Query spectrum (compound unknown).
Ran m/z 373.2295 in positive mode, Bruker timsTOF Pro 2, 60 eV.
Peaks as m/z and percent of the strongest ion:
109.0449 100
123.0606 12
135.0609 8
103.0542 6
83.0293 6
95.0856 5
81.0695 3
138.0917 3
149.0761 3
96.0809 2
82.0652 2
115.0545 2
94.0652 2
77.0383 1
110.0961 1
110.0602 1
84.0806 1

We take [M+H]+, so the intact neutral weighs 373.2295 - 1.0073 = 372.2222 Da.
45 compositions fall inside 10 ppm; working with C22H29FN2O2 (+2.5 ppm; RDBE 9).
Diagnostic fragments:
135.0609 C9H8F+, loss of C13H22N2O2
123.0606 C8H8F+, loss of C14H22N2O2
109.0449 C7H6F+, loss of C15H24N2O2; fluorobenzyl
103.0542 C8H7+, loss of C14H23FN2O2
95.0856 C7H11+, loss of C15H19FN2O2
81.0695 C6H9+, loss of C16H21FN2O2
Formula C22H29FN2O2 - structure O=C1CCC(NC(=O)C2(Cc3cccc(F)c3)CCCCC2)C2(CCC2)N1.
